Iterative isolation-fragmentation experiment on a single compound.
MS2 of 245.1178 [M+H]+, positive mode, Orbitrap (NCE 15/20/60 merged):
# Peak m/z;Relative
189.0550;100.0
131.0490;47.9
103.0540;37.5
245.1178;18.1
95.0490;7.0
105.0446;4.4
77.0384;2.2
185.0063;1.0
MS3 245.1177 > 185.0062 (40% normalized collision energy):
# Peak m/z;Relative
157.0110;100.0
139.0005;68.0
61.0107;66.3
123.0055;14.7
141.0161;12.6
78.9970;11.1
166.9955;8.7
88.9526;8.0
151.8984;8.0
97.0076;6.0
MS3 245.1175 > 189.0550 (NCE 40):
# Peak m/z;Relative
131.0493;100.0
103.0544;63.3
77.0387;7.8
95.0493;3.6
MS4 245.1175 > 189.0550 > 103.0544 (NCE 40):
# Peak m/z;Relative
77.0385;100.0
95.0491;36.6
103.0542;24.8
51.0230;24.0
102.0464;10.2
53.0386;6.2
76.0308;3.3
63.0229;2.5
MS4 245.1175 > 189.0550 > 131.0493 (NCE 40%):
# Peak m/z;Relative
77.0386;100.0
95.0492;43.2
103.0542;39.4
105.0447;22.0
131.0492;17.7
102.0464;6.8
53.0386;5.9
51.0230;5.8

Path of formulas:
C15H17O3+ -(C4H8)-> C11H9O3+ -(C3H2O3)-> C8H7+
C15H17O3+ -(C4H8)-> C11H9O3+ -(C2H2O2)-> C9H7O+
{"formula": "C15H16O3", "class": "Coumarins and derivatives", "name": "Osthole", "smiles": "C(Cc1c(OC)ccc2ccc(=O)oc12)=C(C)C"}
